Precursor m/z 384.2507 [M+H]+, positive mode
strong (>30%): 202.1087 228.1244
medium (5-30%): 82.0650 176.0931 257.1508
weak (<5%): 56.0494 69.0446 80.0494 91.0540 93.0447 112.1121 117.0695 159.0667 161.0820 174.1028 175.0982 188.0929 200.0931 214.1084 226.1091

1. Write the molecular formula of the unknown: C20H29N7O
2. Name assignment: 2-{4-[2-methyl-6-(1H-pyrazol-1-yl)pyrimidin-4-yl]piperazin-1-yl}-1-(4-methylpiperidin-1-yl)ethan-1-one
3. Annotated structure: Cc1nc(N2CCN(CC(=O)N3CCC(C)CC3)CC2)cc(-n2cccn2)n1
4. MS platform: Orbitrap ID-X
5. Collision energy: NCE 60%
